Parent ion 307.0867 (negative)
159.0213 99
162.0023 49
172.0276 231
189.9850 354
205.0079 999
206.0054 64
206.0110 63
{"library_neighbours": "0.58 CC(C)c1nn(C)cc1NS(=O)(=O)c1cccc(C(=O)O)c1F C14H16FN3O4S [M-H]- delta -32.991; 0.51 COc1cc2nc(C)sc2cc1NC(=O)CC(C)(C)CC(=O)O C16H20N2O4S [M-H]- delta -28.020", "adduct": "[M-H]-", "formula": "C13H16N4O3S", "smiles": "COc1cc2nc(C)sc2cc1NC(=O)C(C)NC(N)=O", "instrument": "Bruker timsTOF Pro 2", "collision_energy": "60 eV", "ccs": "174.1"}
